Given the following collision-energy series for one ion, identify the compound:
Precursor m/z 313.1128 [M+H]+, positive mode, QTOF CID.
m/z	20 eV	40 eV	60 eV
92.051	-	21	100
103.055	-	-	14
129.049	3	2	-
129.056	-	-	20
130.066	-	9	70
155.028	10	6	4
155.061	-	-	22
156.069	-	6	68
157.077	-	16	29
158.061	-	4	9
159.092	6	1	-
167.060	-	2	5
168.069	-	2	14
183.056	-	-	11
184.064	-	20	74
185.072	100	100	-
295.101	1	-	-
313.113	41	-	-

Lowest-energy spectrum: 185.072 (C11H9N2O+) on top. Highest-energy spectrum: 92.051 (C6H6N+) on top.
fragments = 185.072 C11H9N2O+; 184.064 C11H8N2O+; 183.056 C11H7N2O+; 168.069 C11H8N2+; 157.077 C10H9N2+; 156.069 C10H8N2+; 155.061 C10H7N2+; 155.028 C6H7N2OS+
formula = C16H16N4OS
smiles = CCc1cnc(NC(=O)c2cccn2Cc2ccncc2)s1
